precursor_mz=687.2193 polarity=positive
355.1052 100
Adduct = [2M+Na]+
Formula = C15H16F4N2O2
Instrument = Bruker timsTOF Pro 2
Collision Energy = 20/40/60 eV combined
Ccs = 243.4
